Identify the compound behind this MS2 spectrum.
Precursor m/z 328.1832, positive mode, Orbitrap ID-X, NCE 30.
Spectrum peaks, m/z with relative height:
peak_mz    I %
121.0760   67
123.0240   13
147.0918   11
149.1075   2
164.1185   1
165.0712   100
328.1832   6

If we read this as [M+H]+, the neutral should be 328.1832 - 1.0073 = 327.1759 Da.
Elemental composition C19H22FN3O (+3.8 ppm, RDBE 10), picked from 16 formulas within 5 ppm.
How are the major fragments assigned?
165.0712 C10H10FO+, loss of C9H13N3
147.0918 C9H11N2+, loss of C10H12FNO
123.0240 C7H4FO+, loss of C12H19N3
121.0760 C7H9N2+, loss of C12H14FNO
For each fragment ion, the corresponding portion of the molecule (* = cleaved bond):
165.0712 *CCCC(=O)c1ccc(F)cc1
147.0918 *CCN(CC*)c1ccccn1
123.0240 *C(=O)c1ccc(F)cc1
Record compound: Azaperone [C19H22FN3O] O=C(CCCN1CCN(c2ccccn2)CC1)c1ccc(F)cc1
How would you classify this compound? Organic oxygen compounds > Organooxygen compounds > Carbonyl compounds
